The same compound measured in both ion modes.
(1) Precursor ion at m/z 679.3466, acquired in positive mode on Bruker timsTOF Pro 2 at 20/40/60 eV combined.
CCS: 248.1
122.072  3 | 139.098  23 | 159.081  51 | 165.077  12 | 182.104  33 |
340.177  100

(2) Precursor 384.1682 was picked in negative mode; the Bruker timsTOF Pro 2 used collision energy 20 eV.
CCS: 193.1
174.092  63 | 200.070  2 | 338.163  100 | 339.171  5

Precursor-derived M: 339.1697 from 679.3466 as [2M+H]+; 339.1700 from 384.1682 as [M+HCOO]-.
{"formula": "C18H21N5O2", "fragments": "from the [2M+H]+ precursor, 340.177 C18H22N5O2+, 182.104 C7H12N5O+, 165.077 C7H9N4O+, 159.081 C11H11O+, 139.098 C6H11N4+", "smiles": "Cc1c(C(C)NC(=O)NCc2nnc3n2CCC3)oc2ccccc12"}
